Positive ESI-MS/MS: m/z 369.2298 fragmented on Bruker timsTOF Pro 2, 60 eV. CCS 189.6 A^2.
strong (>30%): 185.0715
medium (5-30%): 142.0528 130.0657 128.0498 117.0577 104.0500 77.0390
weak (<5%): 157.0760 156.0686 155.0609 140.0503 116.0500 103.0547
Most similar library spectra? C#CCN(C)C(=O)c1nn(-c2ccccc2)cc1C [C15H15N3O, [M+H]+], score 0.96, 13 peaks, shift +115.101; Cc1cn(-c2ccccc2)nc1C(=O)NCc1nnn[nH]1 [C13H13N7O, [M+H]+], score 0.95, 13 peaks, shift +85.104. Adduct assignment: [M+H]+. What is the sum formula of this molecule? C21H28N4O2. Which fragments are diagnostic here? 77.0390 = phenyl. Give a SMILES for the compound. Cc1cn(-c2ccccc2)nc1C(=O)N1CCC(C2CC(N)CCO2)CC1.
